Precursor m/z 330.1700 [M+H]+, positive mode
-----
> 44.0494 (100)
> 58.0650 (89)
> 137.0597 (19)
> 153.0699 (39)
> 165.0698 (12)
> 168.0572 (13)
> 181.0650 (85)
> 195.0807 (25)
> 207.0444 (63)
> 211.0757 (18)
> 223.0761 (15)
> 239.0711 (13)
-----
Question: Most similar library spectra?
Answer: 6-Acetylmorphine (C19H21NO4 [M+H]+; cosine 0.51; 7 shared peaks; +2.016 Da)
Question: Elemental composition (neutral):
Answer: C19H23NO4
Question: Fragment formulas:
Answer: 181.0650 C13H9O+; 58.0650 C3H8N+; 44.0494 C2H6N+
Question: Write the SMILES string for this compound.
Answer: COC1=CC2C3Cc4ccc(OC)c(O)c4C2(CCN3C)CC1=O
Question: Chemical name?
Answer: Sinomenine
Question: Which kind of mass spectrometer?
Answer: Orbitrap ID-X
Question: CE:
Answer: NCE 60
